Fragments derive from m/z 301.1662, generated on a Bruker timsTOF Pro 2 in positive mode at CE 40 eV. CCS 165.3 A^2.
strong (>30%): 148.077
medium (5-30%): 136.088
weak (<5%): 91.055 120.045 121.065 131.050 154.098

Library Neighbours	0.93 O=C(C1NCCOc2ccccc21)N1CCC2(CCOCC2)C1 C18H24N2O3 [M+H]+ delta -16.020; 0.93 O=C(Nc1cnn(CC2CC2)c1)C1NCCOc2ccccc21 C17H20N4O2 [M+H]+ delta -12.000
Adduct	[M+H]+
Neutral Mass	300.1586
Candidate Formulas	C16H20N4O2 (+1.0 ppm), C9H20N10S (-1.3 ppm), C11H21ClN8 (+3.8 ppm), C10H22F2N4O4 (-6.6 ppm); 27 CHNOPSFCl formulas within 10 ppm
Formula	C16H20N4O2
Diagnostic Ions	91.055 = benzyl/tropylium
Smiles	CCN(C(=O)C1NCCOc2ccccc21)c1cnn(C)c1
Name	N-ethyl-N-(1-methyl-1H-pyrazol-4-yl)-2,3,4,5-tetrahydro-1,4-benzoxazepine-5-carboxamide
